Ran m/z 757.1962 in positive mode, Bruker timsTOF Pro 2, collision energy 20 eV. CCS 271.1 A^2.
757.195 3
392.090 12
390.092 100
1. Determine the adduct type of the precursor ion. [2M+Na]+
2. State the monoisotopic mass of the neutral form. 367.1024
3. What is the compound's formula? C16H21N3O3S2
